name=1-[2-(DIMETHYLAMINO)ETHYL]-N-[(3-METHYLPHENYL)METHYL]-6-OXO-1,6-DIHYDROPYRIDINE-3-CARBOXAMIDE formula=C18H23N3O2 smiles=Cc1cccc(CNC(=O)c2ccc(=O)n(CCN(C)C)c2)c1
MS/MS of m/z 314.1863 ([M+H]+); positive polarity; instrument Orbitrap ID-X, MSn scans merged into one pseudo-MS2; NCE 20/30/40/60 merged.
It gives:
```
269.1282 | 100
150.0549 | 47
105.0699 | 37
72.0807 | 15
314.1863 | 14
96.0444 | 8
121.0523 | 8
122.0600 | 7
```
